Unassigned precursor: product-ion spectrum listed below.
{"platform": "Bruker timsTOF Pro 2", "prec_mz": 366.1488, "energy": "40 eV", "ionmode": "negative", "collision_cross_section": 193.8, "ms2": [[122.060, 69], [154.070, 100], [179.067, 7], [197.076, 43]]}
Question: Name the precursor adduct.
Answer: [M+HCOO]-
Question: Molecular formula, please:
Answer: C16H23N3O2S
Question: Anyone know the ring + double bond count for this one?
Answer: 7
Question: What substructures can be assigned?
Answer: lactam; urea; thiophene
Question: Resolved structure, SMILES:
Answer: CC(CNC(=O)NC1CC(=O)N(C2CC2)C1)Cc1cccs1
